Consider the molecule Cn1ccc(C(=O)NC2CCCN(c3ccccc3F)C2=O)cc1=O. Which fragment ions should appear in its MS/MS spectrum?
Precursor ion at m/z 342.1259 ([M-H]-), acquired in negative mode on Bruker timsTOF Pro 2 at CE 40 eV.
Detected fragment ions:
```
80.051 | 318
108.046 | 999
108.049 | 139
110.042 | 609
116.049 | 70
118.028 | 105
118.030 | 99
118.033 | 135
```
